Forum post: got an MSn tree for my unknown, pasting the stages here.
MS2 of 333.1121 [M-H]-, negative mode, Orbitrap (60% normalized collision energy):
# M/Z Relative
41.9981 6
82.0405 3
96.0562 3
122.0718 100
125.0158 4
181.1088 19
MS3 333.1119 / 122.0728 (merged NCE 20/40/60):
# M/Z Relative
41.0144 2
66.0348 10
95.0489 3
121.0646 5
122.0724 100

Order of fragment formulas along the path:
C16H18ClN4O2-, minus C10H10ClNO2 gives C6H8N3-
Identify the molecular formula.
C16H19ClN4O2
Give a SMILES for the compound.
c1ccc(CC(=O)NCC2CCC(c3n[nH]c(C)n3)O2)c(Cl)c1
